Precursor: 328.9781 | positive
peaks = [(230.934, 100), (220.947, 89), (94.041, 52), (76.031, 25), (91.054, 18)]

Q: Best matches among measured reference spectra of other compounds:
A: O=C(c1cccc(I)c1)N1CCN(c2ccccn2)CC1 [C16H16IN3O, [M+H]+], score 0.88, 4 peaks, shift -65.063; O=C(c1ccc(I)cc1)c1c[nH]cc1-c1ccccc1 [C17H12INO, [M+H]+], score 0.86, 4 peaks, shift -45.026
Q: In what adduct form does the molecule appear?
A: [M+H]+
Q: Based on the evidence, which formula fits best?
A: C11H9IN2O2
Q: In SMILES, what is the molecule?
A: Cc1cc(NC(=O)c2cccc(I)c2)no1
Q: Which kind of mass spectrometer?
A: Orbitrap ID-X
Q: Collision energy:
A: NCE 60%
